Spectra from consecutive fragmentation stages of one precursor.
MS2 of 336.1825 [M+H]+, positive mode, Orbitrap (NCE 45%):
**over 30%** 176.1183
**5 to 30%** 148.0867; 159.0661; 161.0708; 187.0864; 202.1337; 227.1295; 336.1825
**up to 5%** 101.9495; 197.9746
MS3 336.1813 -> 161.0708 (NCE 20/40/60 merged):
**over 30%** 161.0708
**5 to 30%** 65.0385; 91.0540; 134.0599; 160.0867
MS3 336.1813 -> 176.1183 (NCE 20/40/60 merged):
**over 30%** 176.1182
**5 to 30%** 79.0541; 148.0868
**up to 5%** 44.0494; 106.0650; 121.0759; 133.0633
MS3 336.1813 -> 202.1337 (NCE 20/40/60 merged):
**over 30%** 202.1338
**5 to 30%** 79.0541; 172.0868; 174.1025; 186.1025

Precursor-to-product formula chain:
C19H22N5O+ -(C10H13N3)-> C9H9N2O+
C19H22N5O+ -(C9H8N2O)-> C10H14N3+
C19H22N5O+ -(C7H6N2O)-> C12H16N3+
Q: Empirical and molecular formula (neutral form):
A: C19H21N5O
Q: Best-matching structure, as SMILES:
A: c1ccc2oc(N3CCN(c4ncnc5c4CCCC5)CC3)nc2c1
Q: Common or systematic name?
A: 4-[4-(1,3-benzoxazol-2-yl)piperazin-1-yl]-5,6,7,8-tetrahydroquinazoline
